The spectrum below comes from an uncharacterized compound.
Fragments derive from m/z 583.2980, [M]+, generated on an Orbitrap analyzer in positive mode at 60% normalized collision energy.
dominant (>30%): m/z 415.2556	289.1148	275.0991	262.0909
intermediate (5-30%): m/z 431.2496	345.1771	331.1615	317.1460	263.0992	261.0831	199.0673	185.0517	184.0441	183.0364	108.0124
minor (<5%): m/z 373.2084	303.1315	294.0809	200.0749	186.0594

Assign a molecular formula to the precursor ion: C37H44O4P+
What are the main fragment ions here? 415.2556 C29H36P+, 289.1148 C20H18P+, 262.0909 C18H15P+
Suggest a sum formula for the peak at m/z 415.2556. C29H36P+
Interpret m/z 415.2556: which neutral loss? C8H8O4
Which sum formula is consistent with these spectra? C37H44O4P+
What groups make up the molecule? ester; phenol; methoxy; benzene ring; long alkyl chain
In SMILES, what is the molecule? COc1cc(C(=O)OCCCCCCCCCCC[P+](c2ccccc2)(c2ccccc2)c2ccccc2)ccc1O
